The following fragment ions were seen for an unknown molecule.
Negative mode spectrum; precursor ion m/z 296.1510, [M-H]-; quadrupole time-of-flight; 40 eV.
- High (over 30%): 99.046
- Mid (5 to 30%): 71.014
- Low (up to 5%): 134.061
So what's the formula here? C15H23NO5
Canonical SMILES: O=C(OCC1CC1)N1CCCC(O)(C2(C(=O)O)CCC2)C1
